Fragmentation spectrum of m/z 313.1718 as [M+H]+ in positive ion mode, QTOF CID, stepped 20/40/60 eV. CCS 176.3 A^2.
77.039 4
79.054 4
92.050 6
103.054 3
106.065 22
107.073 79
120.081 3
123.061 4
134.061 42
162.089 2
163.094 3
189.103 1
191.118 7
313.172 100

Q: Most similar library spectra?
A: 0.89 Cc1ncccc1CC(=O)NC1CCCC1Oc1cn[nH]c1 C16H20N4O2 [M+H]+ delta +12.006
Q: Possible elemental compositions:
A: C10H24N4O7 (+0.1 ppm), C11H23ClF2N6 (+1.4 ppm), C19H21FN2O (+2.3 ppm), C15H30Cl2O2 (+7.2 ppm), C13H26ClFN2O3 (+9.4 ppm); 28 CHNOPSFCl formulas within 10 ppm
Q: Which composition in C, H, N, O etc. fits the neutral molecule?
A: C19H21FN2O
Q: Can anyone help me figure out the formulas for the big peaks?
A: 191.118 C11H15N2O+; 134.061 C8H8NO+; 107.073 C7H9N+; 106.065 C7H8N+; 92.050 C6H6N+
Q: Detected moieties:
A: amide, benzene ring, pyridine, aryl fluoride
Q: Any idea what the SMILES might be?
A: Cc1ccc(CC(=O)N(C2CC2)C(C)c2ccccc2F)cn1
